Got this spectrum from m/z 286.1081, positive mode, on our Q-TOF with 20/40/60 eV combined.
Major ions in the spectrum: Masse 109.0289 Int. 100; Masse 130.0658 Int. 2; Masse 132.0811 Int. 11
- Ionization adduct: [M+H]+
- Monoisotopic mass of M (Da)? 285.1001
- Formulas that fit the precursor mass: C9H15N7O2S (+0.1 ppm), C16H15NO4 (+2.5 ppm), C7H20N5O3PS (-5.7 ppm), C10H24NO2PS2 (+7.8 ppm); 31 CHNOPSFCl formulas within 10 ppm
- Formula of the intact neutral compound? C16H15NO4
- What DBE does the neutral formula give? 10
- Proposed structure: Cc1occc1C(=O)N1Cc2ccccc2CC1C(=O)O
